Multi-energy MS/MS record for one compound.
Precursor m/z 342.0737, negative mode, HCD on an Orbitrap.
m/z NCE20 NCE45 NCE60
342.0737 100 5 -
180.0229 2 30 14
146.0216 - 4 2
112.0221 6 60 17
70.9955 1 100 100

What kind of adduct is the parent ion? [M-H]-. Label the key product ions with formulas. 112.0221 C5H6NS-. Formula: C17H17N3OS2. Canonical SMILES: Cc1ccc(-c2nc(NC(=O)c3sc(C)nc3C)sc2C)cc1.
